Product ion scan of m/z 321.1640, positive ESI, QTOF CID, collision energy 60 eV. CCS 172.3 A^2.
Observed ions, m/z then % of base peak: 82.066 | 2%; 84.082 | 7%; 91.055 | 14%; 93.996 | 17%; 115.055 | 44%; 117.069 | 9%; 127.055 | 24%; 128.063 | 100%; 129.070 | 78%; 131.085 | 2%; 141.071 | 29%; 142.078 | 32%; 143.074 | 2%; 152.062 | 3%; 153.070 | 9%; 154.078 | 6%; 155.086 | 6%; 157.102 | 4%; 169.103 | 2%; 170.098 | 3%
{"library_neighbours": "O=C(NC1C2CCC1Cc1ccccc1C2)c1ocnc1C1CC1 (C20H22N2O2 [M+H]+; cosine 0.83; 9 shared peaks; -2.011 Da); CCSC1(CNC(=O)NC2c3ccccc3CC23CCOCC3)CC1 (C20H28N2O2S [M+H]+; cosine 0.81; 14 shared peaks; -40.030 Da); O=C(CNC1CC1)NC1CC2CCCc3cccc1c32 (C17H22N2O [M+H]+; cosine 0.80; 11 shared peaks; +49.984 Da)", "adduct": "[M+H]+", "neutral_mass": "320.1558", "formula": "C17H24N2O2S", "fragments": "142.078 C11H10+, 141.071 C11H9+, 129.070 C10H9+, 128.063 C10H8+, 115.055 C9H7+", "groups": "sulfonamide; benzene ring; pyrrolidine", "smiles": "C12(CCc3ccccc31)CCN(S(=O)(=O)N(C)C1CCC1)C2"}
